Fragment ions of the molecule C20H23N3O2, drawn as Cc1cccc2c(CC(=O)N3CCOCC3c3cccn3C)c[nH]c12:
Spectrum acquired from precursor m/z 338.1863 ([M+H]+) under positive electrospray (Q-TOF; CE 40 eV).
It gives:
[86.0607,0.10] (C4H8NO+);
[96.0813,0.02] (C6H10N+);
[124.0767,0.10] (C7H10NO+);
[144.0814,1.00] (C10H10N+);
[172.0764,0.02] (C11H10NO+);
[215.1190,0.22] (C13H15N2O+)
CCS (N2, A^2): 171.8
